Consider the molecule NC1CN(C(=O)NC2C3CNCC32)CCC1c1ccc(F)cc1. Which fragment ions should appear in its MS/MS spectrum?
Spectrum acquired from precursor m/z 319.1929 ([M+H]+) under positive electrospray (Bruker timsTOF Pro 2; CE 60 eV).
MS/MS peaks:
picco 109.045 int. 1000 / picco 146.053 int. 83 / picco 70.065 int. 60 / picco 83.029 int. 54 / picco 149.076 int. 51 / picco 135.061 int. 35 / picco 82.065 int. 35 / picco 133.046 int. 31 / picco 96.044 int. 22.
